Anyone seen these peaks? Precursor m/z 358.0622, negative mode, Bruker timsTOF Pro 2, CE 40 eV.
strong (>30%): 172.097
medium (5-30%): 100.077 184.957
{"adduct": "[M-H]-", "candidate_formulas": "C15H19ClFN3S2 (+0.5 ppm), C16H19Cl2NO4 (+1.0 ppm), C16H9N9S (-1.9 ppm), C11H18FNO9S (+2.4 ppm), C11H12F2N7O3P (-3.5 ppm); 117 CHNOPSFCl formulas within 10 ppm", "formula": "C16H19Cl2NO4", "smiles": "O=C(O)CCN(C(=O)Cc1cc(Cl)ccc1Cl)C1CCOCC1"}
